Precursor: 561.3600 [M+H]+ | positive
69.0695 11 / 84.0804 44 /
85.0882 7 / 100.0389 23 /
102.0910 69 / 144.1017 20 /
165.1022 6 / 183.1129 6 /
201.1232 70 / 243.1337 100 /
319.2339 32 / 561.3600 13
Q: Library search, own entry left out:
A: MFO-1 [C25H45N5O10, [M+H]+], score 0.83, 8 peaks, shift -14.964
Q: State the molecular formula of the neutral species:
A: C25H48N6O8
Q: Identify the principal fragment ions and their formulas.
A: 319.2339 C14H31N4O4+; 243.1337 C11H19N2O4+; 201.1232 C9H17N2O3+; 144.1017 C7H14NO2+; 102.0910 C5H12NO+; 100.0389 C4H6NO2+; 84.0804 C5H10N+; 69.0695 C5H9+
Q: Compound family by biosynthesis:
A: Fatty acids / Fatty amides
Q: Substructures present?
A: amide, primary amine
Q: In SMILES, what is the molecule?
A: CC(=O)N(O)CCCCCNC(=O)CCC(=O)N(O)CCCCCNC(=O)CCC(=O)N(O)CCCCCN
Q: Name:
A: deferoxamine
Q: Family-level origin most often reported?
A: Streptomycetaceae
Q: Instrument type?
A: Orbitrap ID-X
Q: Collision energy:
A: merged NCE 20/30/60
